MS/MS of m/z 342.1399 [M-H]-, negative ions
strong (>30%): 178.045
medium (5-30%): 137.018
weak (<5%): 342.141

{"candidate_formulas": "C17H21N5OS (+1.4 ppm), C12H16F3N9 (-2.6 ppm), C14H25N5OS2 (-8.4 ppm); 50 CHNOPSFCl formulas within 10 ppm", "formula": "C17H21N5OS", "fragments": "178.045 C8H8N3S-", "smiles": "n1c(C)nc(NCC2CCOC2c2ccnn2C)c2c(C)csc12", "instrument": "Bruker timsTOF Pro 2", "collision_energy": "40 eV", "ccs": "181.5"}
